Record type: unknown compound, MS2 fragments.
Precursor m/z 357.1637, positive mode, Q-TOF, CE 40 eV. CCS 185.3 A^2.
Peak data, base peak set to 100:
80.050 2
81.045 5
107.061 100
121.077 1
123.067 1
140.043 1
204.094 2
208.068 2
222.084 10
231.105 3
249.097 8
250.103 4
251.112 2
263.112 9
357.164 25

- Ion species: [M+H]+
- Neutral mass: 356.1561
- Which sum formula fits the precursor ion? C18H19F2N6+
- What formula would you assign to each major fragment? 263.112 C13H13F2N4+; 249.097 C12H11F2N4+; 222.084 C11H10F2N3+; 107.061 C6H7N2+; 81.045 C4H5N2+
- What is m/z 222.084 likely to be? C11H10F2N3+
- What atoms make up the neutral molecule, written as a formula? C18H18F2N6
- What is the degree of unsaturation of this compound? 12
- Canonical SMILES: C=Cn1cc(CN2CCn3c(Cc4cccc(F)c4F)nnc3C2)cn1
